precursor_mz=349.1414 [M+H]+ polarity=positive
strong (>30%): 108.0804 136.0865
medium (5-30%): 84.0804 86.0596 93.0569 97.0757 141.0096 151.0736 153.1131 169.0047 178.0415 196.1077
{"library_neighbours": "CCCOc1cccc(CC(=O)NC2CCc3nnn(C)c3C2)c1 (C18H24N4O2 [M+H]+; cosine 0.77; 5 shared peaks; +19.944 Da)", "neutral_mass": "348.1353", "formula": "C17H21ClN4O2", "fragments": "178.0415 C10H9ClN+; 169.0047 C8H6ClO2+; 153.1131 C7H13N4+; 141.0096 C7H6ClO+; 136.0865 C7H10N3+; 93.0569 C6H7N+; 86.0596 C4H8NO+; 84.0804 C5H10N+", "smiles": "CCOc1c(Cl)cccc1CC(=O)NC1CCc2nnn(C)c2C1", "instrument": "Orbitrap ID-X", "collision_energy": "45% (normalized)"}
